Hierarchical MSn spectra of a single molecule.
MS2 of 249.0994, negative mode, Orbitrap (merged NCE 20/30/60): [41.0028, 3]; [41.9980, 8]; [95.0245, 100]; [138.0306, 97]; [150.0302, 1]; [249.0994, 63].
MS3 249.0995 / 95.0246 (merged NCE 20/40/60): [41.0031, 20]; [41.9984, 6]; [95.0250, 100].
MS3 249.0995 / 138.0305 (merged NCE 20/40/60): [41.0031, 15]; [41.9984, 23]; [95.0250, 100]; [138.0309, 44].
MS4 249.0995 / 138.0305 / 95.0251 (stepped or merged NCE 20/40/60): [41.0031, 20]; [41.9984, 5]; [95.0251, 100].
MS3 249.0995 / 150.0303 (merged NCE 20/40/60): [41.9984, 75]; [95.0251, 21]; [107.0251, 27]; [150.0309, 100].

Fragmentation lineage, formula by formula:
C11H13N4O3-, minus C7H10N2O2 gives C4H3N2O-
C11H13N4O3-, minus C6H9NO gives C5H4N3O2-, minus CHNO gives C4H3N2O-
C11H13N4O3-, minus C5H9NO gives C6H4N3O2-
Question: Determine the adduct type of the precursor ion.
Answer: [M-H]-
Question: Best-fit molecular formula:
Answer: C11H14N4O3
Question: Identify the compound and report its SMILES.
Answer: CN1CCC(CNC(=O)c2cc(=O)[nH]cn2)C1=O
